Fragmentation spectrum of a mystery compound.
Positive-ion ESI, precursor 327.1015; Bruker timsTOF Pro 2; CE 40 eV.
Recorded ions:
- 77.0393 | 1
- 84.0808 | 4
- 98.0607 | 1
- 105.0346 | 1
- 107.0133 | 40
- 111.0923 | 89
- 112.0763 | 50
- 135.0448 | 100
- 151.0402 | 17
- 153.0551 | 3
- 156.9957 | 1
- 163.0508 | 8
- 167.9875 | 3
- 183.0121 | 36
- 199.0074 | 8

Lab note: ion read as [M+H]+, so M = 327.1015 - 1.0073 = 326.0942 Da.
76 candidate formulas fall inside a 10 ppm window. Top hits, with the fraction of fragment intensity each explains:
C12H12F2N6O3 +1.0 ppm, 99%
C14H16ClFN4O2 -1.1 ppm, 100%
C14H18N2O5S +1.8 ppm, 100%
C16H15N4O2P +2.9 ppm, 100%
Spectrum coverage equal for C14H18N2O5S and C16H15N4O2P. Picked C14H18N2O5S, +1.8 ppm, RDBE 7.
Key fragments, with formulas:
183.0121 C8H7O3S+, loss of C6H12N2O2
135.0448 C8H7O2+, loss of C6H12N2O3S
112.0763 C6H10NO+, loss of C8H9NO4S
111.0923 C6H11N2+, loss of C8H8O5S
107.0133 C6H3O2+, loss of C8H16N2O3S
Which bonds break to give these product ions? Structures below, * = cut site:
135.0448 *c1ccc2c(c1)OCCO2
112.0763 *CCN1CCCC1=O
The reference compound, O=C1CCCN1CCNS(=O)(=O)c1ccc2c(c1)OCCO2, has the formula C14H18N2O5S.
